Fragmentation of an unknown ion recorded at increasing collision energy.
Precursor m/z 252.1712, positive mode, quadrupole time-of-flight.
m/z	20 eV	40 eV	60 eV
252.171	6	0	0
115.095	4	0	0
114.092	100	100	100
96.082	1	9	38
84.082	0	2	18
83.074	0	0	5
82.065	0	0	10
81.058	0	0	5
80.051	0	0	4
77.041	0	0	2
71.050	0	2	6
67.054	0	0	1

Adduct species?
[M+H]+
Top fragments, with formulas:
114.092 C6H12NO+; 96.082 C6H10N+; 84.082 C5H10N+; 82.065 C5H8N+
Empirical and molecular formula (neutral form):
C13H21N3O2
Please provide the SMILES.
OCC1CCN(Cc2nc(C3CCCC3)no2)C1
